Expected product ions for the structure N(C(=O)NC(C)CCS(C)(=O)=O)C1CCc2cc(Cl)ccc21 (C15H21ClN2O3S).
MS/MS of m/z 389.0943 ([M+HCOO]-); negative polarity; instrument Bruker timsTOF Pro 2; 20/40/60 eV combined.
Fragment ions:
63.963 -- 6; 78.987 -- 62; 343.089 -- 100
389.096 -- 15
